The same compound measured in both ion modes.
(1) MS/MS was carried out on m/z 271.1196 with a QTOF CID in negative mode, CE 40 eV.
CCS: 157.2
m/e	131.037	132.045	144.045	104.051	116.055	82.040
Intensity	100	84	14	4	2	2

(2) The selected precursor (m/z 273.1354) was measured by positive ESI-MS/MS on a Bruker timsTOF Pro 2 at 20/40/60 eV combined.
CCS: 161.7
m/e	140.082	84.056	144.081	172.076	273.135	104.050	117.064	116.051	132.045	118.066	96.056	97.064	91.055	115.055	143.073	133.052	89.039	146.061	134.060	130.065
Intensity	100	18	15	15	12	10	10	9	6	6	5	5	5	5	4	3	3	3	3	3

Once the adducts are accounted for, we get 272.1269 from 271.1196 as [M-H]-; 272.1281 from 273.1354 as [M+H]+.
Formula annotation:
C14H16N4O2
Interpreted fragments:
from the [M-H]- precursor, 144.045 C9H6NO-; 132.045 C8H6NO-; 104.051 C7H6N-
Identify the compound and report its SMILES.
Cc1cn(CC(O)COc2cccc3[nH]ccc23)nn1
